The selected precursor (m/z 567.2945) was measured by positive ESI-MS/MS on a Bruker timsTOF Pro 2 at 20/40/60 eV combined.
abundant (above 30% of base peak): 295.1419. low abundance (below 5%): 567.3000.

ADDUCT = [2M+Na]+
FORMULA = C16H20N2O2
